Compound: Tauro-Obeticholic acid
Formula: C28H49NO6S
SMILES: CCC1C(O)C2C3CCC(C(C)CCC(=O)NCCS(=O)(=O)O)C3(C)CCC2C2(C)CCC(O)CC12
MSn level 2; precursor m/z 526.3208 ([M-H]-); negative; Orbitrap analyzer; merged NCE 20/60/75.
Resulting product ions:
Tall (>30%): 79.9571,80.9649,106.9806,124.0071,526.3211
Short (<5%): 94.9809
